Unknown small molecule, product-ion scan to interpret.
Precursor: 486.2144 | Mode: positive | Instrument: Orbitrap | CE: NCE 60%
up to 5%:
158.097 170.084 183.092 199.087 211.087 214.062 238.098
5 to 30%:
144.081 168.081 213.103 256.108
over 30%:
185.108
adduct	[M+H-H2O]+
formula	C27H29N5O5
groups	lactam, alcohol, secondary amine, benzene ring, pyrimidine
smiles	CC(C)C1(O)NC(=O)C(CC2(O)c3ccccc3N3C(=O)C(C)(C)NC32)n2c1nc1ccccc1c2=O
name	Scequinadoline I
reported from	Pseudallescheria boydii
